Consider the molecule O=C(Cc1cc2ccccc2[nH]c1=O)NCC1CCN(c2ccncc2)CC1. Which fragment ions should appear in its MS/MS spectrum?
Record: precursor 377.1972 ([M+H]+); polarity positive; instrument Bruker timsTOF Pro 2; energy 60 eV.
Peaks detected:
strong (>30%): 130.0654 158.0604
medium (5-30%): 107.0607 108.0680 175.1232 192.1502
weak (<5%): 121.0761 161.1071
Collision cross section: 195.0
